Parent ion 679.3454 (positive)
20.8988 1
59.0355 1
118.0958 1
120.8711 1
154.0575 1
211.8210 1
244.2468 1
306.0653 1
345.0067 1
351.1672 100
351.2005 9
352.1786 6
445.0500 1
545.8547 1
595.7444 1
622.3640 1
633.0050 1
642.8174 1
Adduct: [2M+Na]+
Formula: C19H24N2O3
Instrument: Bruker timsTOF Pro 2
Collision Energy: stepped 20/40/60 eV
Ccs: 292.4
